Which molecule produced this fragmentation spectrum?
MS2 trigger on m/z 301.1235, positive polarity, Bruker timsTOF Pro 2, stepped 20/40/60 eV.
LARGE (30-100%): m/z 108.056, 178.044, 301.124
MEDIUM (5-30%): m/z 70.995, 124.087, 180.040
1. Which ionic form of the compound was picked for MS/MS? [M+H]+
2. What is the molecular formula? C14H16N6S
3. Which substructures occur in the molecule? pyrazole; thiazole; pyrimidine
4. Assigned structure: Cc1cc(NCc2csc(-c3ccn(C)n3)n2)nc(C)n1
5. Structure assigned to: 2,6-dimethyl-N-{[2-(1-methyl-1H-pyrazol-3-yl)-1,3-thiazol-4-yl]methyl}pyrimidin-4-amine
